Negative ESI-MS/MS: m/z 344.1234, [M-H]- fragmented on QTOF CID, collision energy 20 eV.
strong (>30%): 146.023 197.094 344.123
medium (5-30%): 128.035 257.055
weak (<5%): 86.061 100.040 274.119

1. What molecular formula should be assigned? C15H18F3N3O3
2. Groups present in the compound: amide; pyridine; morpholine; trifluoromethyl
3. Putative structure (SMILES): CCC(NC(=O)c1cccnc1C(F)(F)F)C(=O)N1CCOCC1
